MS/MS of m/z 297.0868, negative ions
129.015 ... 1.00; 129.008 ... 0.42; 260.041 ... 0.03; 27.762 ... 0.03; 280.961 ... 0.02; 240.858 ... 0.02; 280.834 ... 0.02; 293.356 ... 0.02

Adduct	[M-H]-
Candidate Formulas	C7H13F3N8S (+1.6 ppm), C15H17F2O2P (+2.2 ppm), C14H13F3N2O2 (+3.9 ppm); 48 CHNOPSFCl formulas within 10 ppm
Formula	C14H13F3N2O2
Precursor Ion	C14H12F3N2O2-
Rdbe	8
Name	1-(3,4-difluorophenoxy)-3-[(6-fluoropyridin-2-yl)amino]propan-2-ol
Smiles	OC(CNc1cccc(F)n1)COc1ccc(F)c(F)c1
Instrument	Bruker timsTOF Pro 2
Collision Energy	stepped 20/40/60 eV
Ccs	173.6
